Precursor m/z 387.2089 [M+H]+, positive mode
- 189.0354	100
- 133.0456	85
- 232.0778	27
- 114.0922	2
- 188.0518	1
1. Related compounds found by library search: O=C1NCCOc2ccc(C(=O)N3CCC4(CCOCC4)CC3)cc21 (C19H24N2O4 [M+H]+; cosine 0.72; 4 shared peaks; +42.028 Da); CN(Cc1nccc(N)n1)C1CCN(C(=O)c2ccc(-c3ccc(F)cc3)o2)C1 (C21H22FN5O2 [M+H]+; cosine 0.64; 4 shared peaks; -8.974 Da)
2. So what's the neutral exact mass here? 386.2006
3. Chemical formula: C22H27FN2O3
4. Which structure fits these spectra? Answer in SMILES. O=C(c1ccc(-c2ccc(F)cc2)o1)N(CCN1CCOCC1)C1CCCC1
5. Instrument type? Bruker timsTOF Pro 2
6. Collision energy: 60 eV
7. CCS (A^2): 196.1
